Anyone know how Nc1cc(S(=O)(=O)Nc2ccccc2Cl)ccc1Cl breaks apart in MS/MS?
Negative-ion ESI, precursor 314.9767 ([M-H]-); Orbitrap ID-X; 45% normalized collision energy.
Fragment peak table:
125.003 ... 19
126.011 ... 100 C6H5ClN-
215.037 ... 13
251.016 ... 8
314.976 ... 45 C12H9Cl2N2O2S-
